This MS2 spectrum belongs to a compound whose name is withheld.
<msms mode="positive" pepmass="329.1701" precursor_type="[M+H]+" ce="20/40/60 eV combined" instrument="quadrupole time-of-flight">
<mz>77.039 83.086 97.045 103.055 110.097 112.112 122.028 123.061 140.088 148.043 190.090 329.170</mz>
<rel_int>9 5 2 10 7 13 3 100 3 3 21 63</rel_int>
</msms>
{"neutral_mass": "328.1621", "precursor_ion": "C16H26FN2O2S+", "fragments": "190.090 C8H16NO2S+, 148.043 C5H10NO2S+, 123.061 C8H8F+, 112.112 C7H14N+, 110.097 C7H12N+, 103.055 C8H7+, 83.086 C6H11+, 77.039 C6H5+", "diagnostic_ions": "77.039 = phenyl", "formula": "C16H25FN2O2S", "rdbe": "5", "groups": "secondary amine; sulfonamide; benzene ring; piperidine; aryl fluoride", "name": "3-ethyl-N-[(2-fluoro-5-methylphenyl)methyl]-1-methanesulfonylpiperidin-4-amine", "smiles": "CCC1CN(S(C)(=O)=O)CCC1NCc1cc(C)ccc1F"}
